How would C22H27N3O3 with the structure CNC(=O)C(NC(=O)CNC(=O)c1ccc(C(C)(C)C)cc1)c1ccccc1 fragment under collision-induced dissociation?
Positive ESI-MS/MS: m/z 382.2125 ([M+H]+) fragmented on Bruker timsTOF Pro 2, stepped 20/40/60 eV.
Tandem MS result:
161.097	1.00 (C11H13O+)
165.103	0.69 (C9H13N2O+)
120.081	0.54 (C8H10N+)
106.066	0.36 (C7H8N+)
148.076	0.26 (C9H10NO+)
218.118	0.15 (C13H16NO2+)
146.073	0.08
118.078	0.06 (C9H10+)
